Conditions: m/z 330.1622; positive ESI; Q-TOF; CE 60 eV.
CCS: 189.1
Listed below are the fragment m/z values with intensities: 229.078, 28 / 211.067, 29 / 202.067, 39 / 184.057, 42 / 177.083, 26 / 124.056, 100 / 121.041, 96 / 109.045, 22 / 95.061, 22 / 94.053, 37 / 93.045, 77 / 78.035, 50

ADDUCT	[M+H]+
DIAGNOSTIC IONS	109.045 = fluorobenzyl
FORMULA	C18H20FN3O2
GROUPS	amide; benzene ring; pyridine; aryl fluoride
SMILES	Fc1ccc(NC(=O)c2ccc(NC(=O)C(C)(C)C)nc2)cc1C
